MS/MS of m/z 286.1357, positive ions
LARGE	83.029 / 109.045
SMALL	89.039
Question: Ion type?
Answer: [M+H]+
Question: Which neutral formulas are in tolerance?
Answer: C16H16FN3O (+2.4 ppm), C8H20FN5O3S (+4.7 ppm), C12H22ClF2NO2 (-8.0 ppm), C13H20FN3OS (-9.4 ppm); 21 CHNOPSFCl formulas within 10 ppm
Question: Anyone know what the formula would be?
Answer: C16H16FN3O
Question: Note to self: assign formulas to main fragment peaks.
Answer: 109.045 C7H6F+, 89.039 C7H5+
Question: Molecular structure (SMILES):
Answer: O=C(NCC=C)c1ccc(NCc2cccc(F)c2)nc1
Question: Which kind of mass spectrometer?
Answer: Bruker timsTOF Pro 2
Question: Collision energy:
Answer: 60 eV
Question: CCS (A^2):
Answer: 172.5
